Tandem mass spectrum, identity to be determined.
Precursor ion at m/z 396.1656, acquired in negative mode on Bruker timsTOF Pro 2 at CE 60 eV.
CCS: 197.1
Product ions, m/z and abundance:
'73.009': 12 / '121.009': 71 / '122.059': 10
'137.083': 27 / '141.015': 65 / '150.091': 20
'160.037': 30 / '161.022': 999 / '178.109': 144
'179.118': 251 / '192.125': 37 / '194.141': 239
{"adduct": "[M-H]-", "neutral_mass": "397.1726", "precursor_ion": "C18H21F3N5O2-", "formula": "C18H22F3N5O2", "rdbe": "9", "smiles": "CN(C)c1n[nH]c(C2CCN(C(=O)COc3cccc(C(F)(F)F)c3)CC2)n1"}
